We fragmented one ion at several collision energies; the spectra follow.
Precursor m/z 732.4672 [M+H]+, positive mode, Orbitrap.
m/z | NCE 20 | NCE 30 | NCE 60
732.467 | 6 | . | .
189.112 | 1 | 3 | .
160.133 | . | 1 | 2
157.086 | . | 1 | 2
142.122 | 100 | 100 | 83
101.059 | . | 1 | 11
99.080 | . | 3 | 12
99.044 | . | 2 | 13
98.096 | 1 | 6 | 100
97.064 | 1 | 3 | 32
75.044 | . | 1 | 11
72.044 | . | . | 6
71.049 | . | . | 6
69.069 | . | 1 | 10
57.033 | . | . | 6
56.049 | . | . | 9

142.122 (C8H16NO+) rules the low-energy spectrum, and 98.096 (C6H12N+) rules the high-energy one.
FRAGMENTS	142.122 C8H16NO+; 101.059 C5H9O2+; 99.080 C6H11O+; 99.044 C5H7O2+; 98.096 C6H12N+; 97.064 C6H9O+; 75.044 C3H7O2+
FORMULA	C41H65NO10
CLASS	Organic oxygen compounds / Organooxygen compounds
NAME	Spinosyn A
SMILES	CCC1CCCC(OC2CCC(N(C)C)C(C)O2)C(C)C(=O)C2=CC3C(C=CC4CC(OC5OC(C)C(OC)C(OC)C5OC)CC43)C2CC(=O)O1
